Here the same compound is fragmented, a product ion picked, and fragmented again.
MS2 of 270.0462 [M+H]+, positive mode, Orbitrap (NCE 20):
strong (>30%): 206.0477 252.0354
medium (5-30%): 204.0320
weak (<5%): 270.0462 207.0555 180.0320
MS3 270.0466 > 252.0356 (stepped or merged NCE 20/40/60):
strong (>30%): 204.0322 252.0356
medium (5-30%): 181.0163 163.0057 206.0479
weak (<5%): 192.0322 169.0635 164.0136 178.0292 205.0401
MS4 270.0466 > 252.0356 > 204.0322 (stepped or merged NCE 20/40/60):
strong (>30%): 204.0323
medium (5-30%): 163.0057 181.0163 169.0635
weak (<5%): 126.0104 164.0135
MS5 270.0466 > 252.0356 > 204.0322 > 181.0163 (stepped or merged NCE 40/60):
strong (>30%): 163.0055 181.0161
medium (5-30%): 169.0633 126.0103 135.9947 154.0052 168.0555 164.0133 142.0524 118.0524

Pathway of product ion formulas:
C11H13ClN3OS+ -(H2O)-> C11H11ClN3S+ -(CH4S)-> C10H7ClN3+
Which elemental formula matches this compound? C11H12ClN3OS. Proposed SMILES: C[S+]([O-])CCNc1ccc2cc(Cl)cnc2n1.
